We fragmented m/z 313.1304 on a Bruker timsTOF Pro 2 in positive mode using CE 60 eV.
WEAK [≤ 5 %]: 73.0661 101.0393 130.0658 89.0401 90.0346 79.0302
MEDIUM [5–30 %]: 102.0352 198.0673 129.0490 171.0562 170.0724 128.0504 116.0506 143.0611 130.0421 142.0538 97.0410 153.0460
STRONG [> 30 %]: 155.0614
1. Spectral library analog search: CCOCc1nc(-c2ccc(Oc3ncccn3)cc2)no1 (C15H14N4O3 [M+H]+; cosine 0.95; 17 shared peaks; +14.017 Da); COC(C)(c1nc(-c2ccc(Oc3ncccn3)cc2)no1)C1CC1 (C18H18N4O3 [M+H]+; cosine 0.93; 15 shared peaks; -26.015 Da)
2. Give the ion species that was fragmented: [M+H]+
3. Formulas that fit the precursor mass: C13H25FO3S2 (+0.7 ppm), C16H16N4O3 (+2.8 ppm), C13H20ClF3N2O (+4.8 ppm), C13H20N4O3S (-8.0 ppm), C10H21ClN4O5 (+9.9 ppm); 41 CHNOPSFCl formulas within 10 ppm
4. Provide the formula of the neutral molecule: C16H16N4O3
5. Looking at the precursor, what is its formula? C16H17N4O3+
6. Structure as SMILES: COC(C)(C)c1nc(-c2ccc(Oc3ncccn3)cc2)no1
7. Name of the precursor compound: 2-{4-[5-(2-methoxypropan-2-yl)-1,2,4-oxadiazol-3-yl]phenoxy}pyrimidine
